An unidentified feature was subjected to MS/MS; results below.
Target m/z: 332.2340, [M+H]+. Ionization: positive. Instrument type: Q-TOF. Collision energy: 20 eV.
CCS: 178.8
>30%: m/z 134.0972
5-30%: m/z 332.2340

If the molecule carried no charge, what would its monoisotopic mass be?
331.2260
What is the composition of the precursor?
C19H30N3O2+
Main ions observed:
134.0972 C9H12N+
Write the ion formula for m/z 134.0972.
C9H12N+
Neutral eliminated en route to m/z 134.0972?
C10H18N2O2
Formula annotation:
C19H29N3O2
Double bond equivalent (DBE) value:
7
Functional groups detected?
amide, tertiary amine, aniline nitrogen, benzene ring, piperidine, morpholine
Deduced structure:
CN(C)c1ccccc1CN1CCCCC1C(=O)N1CCOCC1
